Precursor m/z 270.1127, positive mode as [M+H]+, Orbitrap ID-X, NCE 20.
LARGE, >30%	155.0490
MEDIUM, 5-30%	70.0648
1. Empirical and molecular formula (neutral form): C16H15NO3
2. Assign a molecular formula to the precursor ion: C16H16NO3+
3. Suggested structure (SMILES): O=C(NC1(C(=O)O)CCC1)c1ccc2ccccc2c1
